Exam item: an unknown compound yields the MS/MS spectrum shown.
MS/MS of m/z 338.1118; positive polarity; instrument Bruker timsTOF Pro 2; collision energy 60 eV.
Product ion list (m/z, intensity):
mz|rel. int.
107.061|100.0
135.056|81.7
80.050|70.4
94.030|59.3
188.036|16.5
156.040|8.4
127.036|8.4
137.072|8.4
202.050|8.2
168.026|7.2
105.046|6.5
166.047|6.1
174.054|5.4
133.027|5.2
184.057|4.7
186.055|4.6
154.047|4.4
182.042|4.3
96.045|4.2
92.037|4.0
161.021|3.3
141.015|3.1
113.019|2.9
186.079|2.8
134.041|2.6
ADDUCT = [M+H]+
NEUTRAL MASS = 337.1038
PRECURSOR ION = C16H15F3N3O2+
FORMULA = C16H14F3N3O2
RDBE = 10
NAME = 4-(2,4-dimethylpyrimidine-5-carbonyl)-6-(trifluoromethyl)-3,4-dihydro-2H-1,4-benzoxazine
SMILES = C(F)(F)(F)c1ccc2c(c1)N(C(=O)c1cnc(C)nc1C)CCO2
